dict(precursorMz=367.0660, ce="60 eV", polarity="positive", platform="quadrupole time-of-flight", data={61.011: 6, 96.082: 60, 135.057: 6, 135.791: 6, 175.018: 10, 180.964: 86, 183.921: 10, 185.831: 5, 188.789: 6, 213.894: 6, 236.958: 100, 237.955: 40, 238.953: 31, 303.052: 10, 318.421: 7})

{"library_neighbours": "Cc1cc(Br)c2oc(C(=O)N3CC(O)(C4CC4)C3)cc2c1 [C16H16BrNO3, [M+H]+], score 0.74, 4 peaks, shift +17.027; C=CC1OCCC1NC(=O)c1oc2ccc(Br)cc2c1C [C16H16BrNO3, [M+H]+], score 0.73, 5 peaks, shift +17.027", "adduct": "[M+H]+", "neutral_mass": "366.0579", "formula": "C16H19BrN2O3", "fragments": "303.052 C15H16BrN2+, 236.958 C10H6BrO2+, 96.082 C6H10N+", "smiles": "Cc1cc(Br)c2oc(C(=O)N3CCC(O)(CN)CC3)cc2c1"}
